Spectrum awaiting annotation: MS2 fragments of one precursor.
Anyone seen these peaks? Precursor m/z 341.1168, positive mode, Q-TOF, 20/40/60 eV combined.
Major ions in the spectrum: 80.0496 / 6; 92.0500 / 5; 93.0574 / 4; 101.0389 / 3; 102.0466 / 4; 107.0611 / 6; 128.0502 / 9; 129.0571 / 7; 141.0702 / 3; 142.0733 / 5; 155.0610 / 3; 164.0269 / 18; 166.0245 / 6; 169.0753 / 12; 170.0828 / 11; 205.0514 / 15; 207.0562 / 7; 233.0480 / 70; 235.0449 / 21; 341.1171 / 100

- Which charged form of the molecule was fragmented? [M+H]+
- Chemical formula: C18H17ClN4O
- Proposed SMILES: Cc1nn(-c2ccc(C(=O)NCc3ccncc3)cc2)c(C)c1Cl
